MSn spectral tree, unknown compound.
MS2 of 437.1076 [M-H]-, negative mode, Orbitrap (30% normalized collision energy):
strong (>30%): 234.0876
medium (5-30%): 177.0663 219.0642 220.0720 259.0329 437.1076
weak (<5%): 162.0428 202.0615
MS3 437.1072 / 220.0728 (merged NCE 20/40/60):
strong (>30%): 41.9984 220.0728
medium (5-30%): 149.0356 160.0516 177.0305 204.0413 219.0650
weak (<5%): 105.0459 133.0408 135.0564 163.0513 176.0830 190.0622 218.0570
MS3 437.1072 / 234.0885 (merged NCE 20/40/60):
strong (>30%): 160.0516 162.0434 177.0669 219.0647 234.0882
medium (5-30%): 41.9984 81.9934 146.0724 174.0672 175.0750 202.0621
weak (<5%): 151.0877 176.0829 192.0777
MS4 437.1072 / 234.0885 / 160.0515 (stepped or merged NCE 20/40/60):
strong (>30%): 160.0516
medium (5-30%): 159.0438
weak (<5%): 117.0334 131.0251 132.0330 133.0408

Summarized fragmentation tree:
C19H16F3N4O5-, minus C9H6F3NO2 gives C10H10N3O3-
C19H16F3N4O5-, minus C8H4F3NO2 gives C11H12N3O3-, minus C3H6O2 gives C8H6N3O-
1. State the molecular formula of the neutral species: C19H17F3N4O5
2. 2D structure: c1cc(OC(F)(F)F)ccc1NC(=O)Cn1c(=O)c2c(OC)c(C)cnc2n(C)c1=O
